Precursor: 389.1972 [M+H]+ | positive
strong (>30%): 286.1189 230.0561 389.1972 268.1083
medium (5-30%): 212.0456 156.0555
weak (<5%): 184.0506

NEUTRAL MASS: 388.1899
FORMULA: C23H24N4O2
FRAGMENTS: 268.1083 C15H14N3O2+; 212.0456 C11H6N3O2+; 156.0555 C9H6N3+
SMILES: CCN(C(=O)c1cc2c(=O)n(CC(C)C)c3ccccc3n2n1)c1ccccc1
NAME: N-ETHYL-5-(2-METHYLPROPYL)-4-OXO-N-PHENYL-4H,5H-PYRAZOLO[1,5-A]QUINOXALINE-2-CARBOXAMIDE
INSTRUMENT: Orbitrap ID-X
COLLISION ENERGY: merged NCE 20/30/60
